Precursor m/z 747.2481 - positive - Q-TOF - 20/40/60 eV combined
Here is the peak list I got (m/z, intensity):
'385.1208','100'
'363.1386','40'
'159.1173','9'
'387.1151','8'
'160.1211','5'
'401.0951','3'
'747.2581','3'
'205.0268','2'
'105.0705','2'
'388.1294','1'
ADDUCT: [2M+Na]+
FORMULA: C18H22N2O4S
GROUPS: amide, sulfonamide, benzene ring, furan
SMILES: C1CCCC1(NC(=O)c1coc(S(=O)(=O)NC)c1)c1cccc(C)c1
NAME: N-[1-(3-methylphenyl)cyclopentyl]-5-(methylsulfamoyl)furan-3-carboxamide
